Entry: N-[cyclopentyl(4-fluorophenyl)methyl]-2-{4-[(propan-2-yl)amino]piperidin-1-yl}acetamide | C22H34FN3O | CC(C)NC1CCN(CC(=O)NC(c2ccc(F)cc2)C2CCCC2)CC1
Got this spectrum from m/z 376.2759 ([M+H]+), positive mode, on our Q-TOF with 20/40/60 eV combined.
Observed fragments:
83.0293 23
96.0812 47 C6H10N+
109.0453 718 C7H6F+
112.1125 34 C7H14N+
135.0611 32 C9H8F+
141.1030 63 C7H13N2O+
177.1082 140 C12H14F+
317.2037 113 C19H26FN2O+
376.2780 999 C22H35FN3O+
CCS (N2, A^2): 197.0
